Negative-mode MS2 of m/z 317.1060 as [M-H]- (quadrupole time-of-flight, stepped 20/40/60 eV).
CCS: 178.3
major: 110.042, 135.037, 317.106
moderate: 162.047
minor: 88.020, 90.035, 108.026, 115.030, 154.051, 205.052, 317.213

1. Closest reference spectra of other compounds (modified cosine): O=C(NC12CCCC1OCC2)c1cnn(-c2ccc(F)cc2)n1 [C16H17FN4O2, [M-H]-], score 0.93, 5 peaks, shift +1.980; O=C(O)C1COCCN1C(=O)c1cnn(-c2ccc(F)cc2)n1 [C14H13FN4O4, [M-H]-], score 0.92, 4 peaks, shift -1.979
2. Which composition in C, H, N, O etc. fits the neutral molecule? C15H15FN4O3
3. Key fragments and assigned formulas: 162.047 C8H5FN3-, 154.051 C7H8NO3-
4. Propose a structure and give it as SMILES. C1CC(C(=O)O)CC1NC(=O)c1cnn(-c2ccc(F)cc2)n1
